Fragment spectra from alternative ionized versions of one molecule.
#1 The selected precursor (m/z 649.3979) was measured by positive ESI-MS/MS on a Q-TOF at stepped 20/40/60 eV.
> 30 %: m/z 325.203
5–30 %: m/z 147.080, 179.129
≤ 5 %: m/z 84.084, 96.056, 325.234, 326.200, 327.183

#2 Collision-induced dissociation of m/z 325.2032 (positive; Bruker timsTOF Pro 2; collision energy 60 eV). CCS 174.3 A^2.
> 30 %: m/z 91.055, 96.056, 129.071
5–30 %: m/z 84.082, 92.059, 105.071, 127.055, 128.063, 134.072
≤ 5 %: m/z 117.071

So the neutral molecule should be 324.1953 from 649.3979 as [2M+H]+, 324.1959 from 325.2032 as [M+H]+.
Which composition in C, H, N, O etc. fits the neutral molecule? C19H24N4O. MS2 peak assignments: from the [M+H]+ precursor, 129.071 C10H9+; 128.063 C10H8+; 96.056 C4H6N3+; 91.055 C7H7+; 84.082 C5H10N+. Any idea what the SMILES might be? O=C(CCCc1ccccc1)N1CCC(Nc2cccnn2)CC1.
